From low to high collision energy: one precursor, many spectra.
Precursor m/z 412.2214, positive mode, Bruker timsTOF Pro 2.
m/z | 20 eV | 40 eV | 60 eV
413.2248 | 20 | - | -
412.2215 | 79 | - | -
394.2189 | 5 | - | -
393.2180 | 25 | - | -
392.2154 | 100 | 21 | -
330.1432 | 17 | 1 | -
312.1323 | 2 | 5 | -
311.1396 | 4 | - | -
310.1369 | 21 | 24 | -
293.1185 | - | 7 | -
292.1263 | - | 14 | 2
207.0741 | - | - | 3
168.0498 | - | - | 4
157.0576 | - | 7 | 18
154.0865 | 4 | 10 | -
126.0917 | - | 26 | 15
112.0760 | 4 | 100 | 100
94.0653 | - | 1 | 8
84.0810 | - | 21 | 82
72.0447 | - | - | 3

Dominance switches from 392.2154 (C21H28F2N3O2+) to 112.0760 (C6H10NO+) across the collision energy range.
Question: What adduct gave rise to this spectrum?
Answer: [M+H]+
Question: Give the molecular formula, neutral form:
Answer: C21H28F3N3O2
Question: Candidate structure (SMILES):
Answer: CC(=O)N1CCC(C(=O)Nc2cc(C(F)(F)F)ccc2NC2CCCCC2)CC1
